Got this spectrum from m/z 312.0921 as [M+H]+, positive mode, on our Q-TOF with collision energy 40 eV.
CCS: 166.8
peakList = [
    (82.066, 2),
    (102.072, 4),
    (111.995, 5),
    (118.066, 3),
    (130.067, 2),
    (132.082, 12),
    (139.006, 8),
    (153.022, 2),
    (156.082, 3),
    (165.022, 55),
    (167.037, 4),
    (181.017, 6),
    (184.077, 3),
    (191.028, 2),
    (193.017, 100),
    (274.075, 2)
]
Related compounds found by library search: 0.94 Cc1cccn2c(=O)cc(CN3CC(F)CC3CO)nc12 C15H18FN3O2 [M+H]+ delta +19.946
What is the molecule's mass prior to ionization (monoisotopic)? 311.0837
Formulas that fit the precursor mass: C6H17Cl2F2N7O (+2.7 ppm), C11H18FNO6S (+3.0 ppm), C14H15ClFN3O2 (+3.7 ppm), C12H23ClNO2PS (-8.8 ppm); 53 CHNOPSFCl formulas within 10 ppm
Which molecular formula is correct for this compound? C14H15ClFN3O2
Enter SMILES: O=c1cc(CN2CC(F)CC2CO)nc2ccc(Cl)cn12
